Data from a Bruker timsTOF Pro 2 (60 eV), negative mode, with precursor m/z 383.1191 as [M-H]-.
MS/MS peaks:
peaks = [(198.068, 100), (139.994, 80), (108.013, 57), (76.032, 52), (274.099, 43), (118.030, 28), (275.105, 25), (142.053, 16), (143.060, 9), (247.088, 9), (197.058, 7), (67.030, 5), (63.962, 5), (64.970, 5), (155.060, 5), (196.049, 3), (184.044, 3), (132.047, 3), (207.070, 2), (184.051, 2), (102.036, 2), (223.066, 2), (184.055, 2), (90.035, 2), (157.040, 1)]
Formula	C19H20N4O3S
Smiles	CN(C)S(=O)(=O)c1ccc(C(=O)Nc2cccc(Cn3ccnc3)c2)cc1
